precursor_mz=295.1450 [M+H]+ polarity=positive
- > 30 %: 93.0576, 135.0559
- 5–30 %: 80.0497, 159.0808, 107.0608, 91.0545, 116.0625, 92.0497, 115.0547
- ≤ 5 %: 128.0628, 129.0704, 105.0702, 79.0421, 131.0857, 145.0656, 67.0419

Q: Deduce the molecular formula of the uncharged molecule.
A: C18H18N2O2
Q: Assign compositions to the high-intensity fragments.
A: 159.0808 C11H11O+, 135.0559 C7H7N2O+, 107.0608 C6H7N2+, 93.0576 C6H7N+, 80.0497 C5H6N+
Q: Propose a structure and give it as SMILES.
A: c1oc2cc(C)cc(C)c2c1CC(=O)NCc1ccncc1
Q: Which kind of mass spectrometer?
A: Bruker timsTOF Pro 2
Q: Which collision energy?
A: 60 eV
Q: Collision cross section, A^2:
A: 171.8
